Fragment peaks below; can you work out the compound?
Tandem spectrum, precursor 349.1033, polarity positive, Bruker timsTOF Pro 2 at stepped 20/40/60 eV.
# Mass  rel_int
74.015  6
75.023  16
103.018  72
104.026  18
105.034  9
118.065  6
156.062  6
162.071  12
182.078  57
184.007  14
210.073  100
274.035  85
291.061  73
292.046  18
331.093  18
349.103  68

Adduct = [M+H]+
Formula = C14H18F2N2O4S
Groups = amide; alcohol; sulfonamide; benzene ring; pyrrolidine
Smiles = CC(CO)NS(=O)(=O)c1ccc(C(=O)N2CC(F)C(F)C2)cc1
